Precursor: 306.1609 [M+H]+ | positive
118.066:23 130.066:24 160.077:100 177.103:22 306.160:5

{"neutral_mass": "305.1528", "formula": "C19H19N3O", "precursor_ion": "C19H20N3O+", "smiles": "CC(NCC1CC(=O)Nc2ccccc21)c1cccc(C#N)c1", "name": "3-(1-{[(2-oxo-1,2,3,4-tetrahydroquinolin-4-yl)methyl]amino}ethyl)benzonitrile", "instrument": "Bruker timsTOF Pro 2", "collision_energy": "20 eV", "ccs": "173.0"}
